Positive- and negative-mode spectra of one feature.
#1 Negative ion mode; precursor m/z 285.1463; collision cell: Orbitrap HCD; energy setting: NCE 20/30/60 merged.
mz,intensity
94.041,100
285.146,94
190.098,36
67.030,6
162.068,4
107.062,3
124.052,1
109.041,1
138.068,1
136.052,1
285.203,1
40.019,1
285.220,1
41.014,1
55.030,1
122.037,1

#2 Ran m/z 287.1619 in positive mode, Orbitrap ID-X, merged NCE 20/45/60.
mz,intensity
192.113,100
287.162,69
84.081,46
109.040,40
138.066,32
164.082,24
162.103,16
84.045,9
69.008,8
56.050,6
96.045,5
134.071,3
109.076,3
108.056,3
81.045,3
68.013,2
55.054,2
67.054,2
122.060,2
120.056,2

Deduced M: 286.1536 from 285.1463 as [M-H]-, 286.1546 from 287.1619 as [M+H]+.
Q: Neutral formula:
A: C14H18N6O
Q: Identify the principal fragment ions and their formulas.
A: from the [M-H]- precursor, 162.068 C8H8N3O-, 94.041 C4H4N3-, 67.030 C3H3N2-
Q: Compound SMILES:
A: Cc1cc(=O)[nH]c(N2CCCC(Nc3cnccn3)C2)n1
